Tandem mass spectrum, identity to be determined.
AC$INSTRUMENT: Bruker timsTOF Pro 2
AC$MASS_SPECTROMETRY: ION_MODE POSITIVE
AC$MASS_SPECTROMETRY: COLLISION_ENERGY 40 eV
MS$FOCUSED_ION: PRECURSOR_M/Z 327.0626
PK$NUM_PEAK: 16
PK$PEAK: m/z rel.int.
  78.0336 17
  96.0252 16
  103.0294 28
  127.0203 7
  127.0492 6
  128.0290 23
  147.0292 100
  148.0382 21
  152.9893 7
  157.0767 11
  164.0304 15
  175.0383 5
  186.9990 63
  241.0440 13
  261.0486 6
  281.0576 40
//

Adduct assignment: [M+H]+. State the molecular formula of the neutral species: C11H13F3N2O4S. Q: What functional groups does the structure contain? carboxylic acid; sulfonamide; pyridine; trifluoromethyl. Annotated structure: CC(C)C(NS(=O)(=O)c1cccnc1C(F)(F)F)C(=O)O.
